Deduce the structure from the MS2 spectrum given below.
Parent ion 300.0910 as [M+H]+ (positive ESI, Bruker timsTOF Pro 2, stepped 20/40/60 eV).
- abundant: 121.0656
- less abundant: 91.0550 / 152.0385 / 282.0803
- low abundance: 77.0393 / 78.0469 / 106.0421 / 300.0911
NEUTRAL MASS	299.0827
PRECURSOR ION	C13H18NO5S+
FRAGMENTS	282.0803 C13H16NO4S+; 152.0385 C4H10NO3S+; 121.0656 C8H9O+; 91.0550 C7H7+; 78.0469 C6H6+; 77.0393 C6H5+
NEUTRAL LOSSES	H2O (water) to 282.0803
DIAGNOSTIC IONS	91.0550 = benzyl/tropylium; 77.0393 = phenyl
FORMULA	C13H17NO5S
RDBE	6
GROUPS	amide, alcohol, methoxy, benzene ring
SMILES	O=S1(=O)CC(O)C(NC(=O)Cc2cccc(OC)c2)C1
